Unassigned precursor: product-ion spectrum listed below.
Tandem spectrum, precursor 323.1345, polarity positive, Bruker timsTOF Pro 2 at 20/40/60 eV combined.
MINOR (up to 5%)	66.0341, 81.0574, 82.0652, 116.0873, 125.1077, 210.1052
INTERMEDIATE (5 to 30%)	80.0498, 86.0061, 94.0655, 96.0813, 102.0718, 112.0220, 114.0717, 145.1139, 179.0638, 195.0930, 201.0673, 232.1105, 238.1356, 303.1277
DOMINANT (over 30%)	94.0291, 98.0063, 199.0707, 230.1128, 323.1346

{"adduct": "[M+H]+", "neutral_mass": "322.1264", "precursor_ion": "C15H20FN4OS+", "formula": "C15H19FN4OS", "smiles": "CN(CC1CC(F)CN1Cc1nccs1)C(=O)c1cc[nH]c1", "name": "N-{[(2S,4S)-4-fluoro-1-[(1,3-thiazol-2-yl)methyl]pyrrolidin-2-yl]methyl}-N-methyl-1H-pyrrole-3-carboxamide"}
